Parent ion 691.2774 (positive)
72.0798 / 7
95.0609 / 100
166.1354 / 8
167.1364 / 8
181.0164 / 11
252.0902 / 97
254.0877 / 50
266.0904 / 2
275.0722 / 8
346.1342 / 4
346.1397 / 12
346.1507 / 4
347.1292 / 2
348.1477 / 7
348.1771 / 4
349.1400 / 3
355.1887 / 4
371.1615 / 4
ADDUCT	[2M+H]+
FORMULA	C17H20ClN5O
PRECURSOR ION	C34H41Cl2N10O2+
FRAGMENTS	252.0902 C12H15ClN3O+, 181.0164 C8H6ClN2O+, 166.1354 C9H16N3+, 95.0609 C5H7N2+, 72.0798 C4H10N+
SMILES	CCCN(Cc1nnc(-c2ccccc2Cl)o1)Cc1c[nH]nc1C
INSTRUMENT	Bruker timsTOF Pro 2
COLLISION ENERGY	40 eV
CCS	251.8
